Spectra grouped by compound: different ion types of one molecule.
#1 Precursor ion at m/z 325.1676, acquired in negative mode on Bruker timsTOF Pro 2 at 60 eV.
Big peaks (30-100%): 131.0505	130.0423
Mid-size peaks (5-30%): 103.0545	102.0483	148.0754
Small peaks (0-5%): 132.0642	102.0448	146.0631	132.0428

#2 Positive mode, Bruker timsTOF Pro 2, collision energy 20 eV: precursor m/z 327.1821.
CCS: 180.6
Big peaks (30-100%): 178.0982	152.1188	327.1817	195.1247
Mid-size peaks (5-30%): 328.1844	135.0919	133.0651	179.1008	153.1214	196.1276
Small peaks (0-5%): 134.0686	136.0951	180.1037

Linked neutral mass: 326.1749 from 325.1676 as [M-H]-; 326.1748 from 327.1821 as [M+H]+
{"formula": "C18H22N4O2", "fragments": "from the [M-H]- precursor, 148.0754 C9H10NO-, 131.0505 C9H7O-, 130.0423 C7H4N3-, 103.0545 C8H7-, 102.0483 C8H6-", "name": "1-{[6-(dimethylamino)pyridin-2-yl]methyl}-3-(4-hydroxy-2,3-dihydro-1H-inden-1-yl)urea", "smiles": "CN(C)c1cccc(CNC(=O)NC2CCc3c(O)cccc32)n1"}
